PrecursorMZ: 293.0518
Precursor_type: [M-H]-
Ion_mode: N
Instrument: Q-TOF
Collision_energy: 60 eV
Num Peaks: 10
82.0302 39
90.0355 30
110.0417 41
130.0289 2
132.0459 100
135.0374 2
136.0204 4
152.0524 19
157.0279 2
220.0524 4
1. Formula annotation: C12H11FN4O2S
2. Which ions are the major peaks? 132.0459 C8H6NO-, 110.0417 C6H5FN-, 90.0355 C6H4N-
3. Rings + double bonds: 9
4. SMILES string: CC(=O)Nc1ccc(F)c(C(=O)Nc2nnc(C)s2)c1
